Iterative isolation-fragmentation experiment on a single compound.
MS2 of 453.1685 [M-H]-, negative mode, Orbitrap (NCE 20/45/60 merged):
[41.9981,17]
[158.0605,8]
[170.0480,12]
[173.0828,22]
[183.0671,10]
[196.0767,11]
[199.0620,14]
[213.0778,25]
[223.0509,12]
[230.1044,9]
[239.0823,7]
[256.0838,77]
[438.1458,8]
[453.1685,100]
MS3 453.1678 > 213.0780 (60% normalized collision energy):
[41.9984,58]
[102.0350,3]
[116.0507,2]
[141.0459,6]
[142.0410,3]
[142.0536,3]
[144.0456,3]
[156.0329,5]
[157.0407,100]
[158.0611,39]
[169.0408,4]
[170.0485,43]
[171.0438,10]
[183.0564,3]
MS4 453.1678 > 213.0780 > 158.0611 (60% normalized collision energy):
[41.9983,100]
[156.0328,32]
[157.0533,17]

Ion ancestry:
C25H21N6O3- -(C14H12N2O2)-> C11H9N4O-
Identify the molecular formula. C25H22N6O3. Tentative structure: Cc1nc(-c2ccc(NC(=O)CN3C(=O)NC(C)(c4ccc5ccccc5c4)C3=O)cc2)n[nH]1.
